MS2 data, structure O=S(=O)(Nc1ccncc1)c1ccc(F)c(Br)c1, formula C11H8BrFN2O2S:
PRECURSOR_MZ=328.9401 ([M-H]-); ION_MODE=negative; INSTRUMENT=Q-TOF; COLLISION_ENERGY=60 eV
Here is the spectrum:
>30%: m/z 93.046 [C5H5N2-]
5-30%: m/z 78.919 [Br-]; 92.038 [C5H4N2-]
<5%: m/z 91.029 [C5H3N2-]
